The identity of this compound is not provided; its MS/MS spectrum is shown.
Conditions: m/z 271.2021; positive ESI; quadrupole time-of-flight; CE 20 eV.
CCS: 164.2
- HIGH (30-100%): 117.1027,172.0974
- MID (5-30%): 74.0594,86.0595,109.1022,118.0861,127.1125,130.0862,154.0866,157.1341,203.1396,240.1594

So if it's [M+H]+, the molecule itself is 271.2021 - 1.0073 = 270.1948 Da.
Got 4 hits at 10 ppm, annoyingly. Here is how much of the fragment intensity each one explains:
C14H26N2O3 +1.8 ppm, 100%
C12H23FN6 -7.4 ppm, 40%
C7H23FN8O2 +7.5 ppm, 74%
C14H26F4 -8.3 ppm, 0%
m/z 127.1125 -> C8H15O+ (from C14H26N2O3); no match within C7H23FN8O2.
Result: C14H26N2O3 explains the most MS/MS signal at +1.8 ppm, RDBE 3.
Product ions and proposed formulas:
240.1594 C13H22NO3+, loss of methylamine (CH5N)
203.1396 C9H19N2O3+, loss of C5H8
172.0974 C8H14NO3+, loss of C6H13N
157.1341 C8H17N2O+, loss of C6H10O2
117.1027 C5H13N2O+, loss of C9H14O2
Putative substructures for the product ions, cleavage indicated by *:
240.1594 *C(=O)CCN(C)C(=O)C(CC)OC1CCCC1
203.1396 *OC(CC)C(=O)N(C)CCC(=O)NC
172.0974 *OC(CC)C(=O)N(C)CCC(*)=O
117.1027 *N(C)CCC(=O)NC
Formula C14H26N2O3 - structure CCC(OC1CCCC1)C(=O)N(C)CCC(=O)NC.
Stereochemistry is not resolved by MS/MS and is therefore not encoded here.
